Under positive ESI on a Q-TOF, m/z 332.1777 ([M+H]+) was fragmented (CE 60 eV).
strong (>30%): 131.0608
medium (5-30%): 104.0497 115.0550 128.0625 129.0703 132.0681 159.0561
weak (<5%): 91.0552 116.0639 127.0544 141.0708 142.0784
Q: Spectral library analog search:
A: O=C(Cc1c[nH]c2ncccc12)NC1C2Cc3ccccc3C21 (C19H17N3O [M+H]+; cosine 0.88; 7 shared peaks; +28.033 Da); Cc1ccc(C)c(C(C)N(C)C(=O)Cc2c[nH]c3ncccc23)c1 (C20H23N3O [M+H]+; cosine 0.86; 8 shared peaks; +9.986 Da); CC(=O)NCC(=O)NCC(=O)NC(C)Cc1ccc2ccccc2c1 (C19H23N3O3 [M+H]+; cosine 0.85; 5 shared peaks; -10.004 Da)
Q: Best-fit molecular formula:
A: C21H21N3O
Q: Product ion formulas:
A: 159.0561 C9H7N2O+; 141.0708 C11H9+; 132.0681 C8H8N2+; 131.0608 C8H7N2+; 129.0703 C10H9+; 128.0625 C10H8+; 115.0550 C9H7+; 104.0497 C7H6N+
Q: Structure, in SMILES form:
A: O=C(Cc1c[nH]c2ncccc12)NCC1CC12CCc1ccccc12
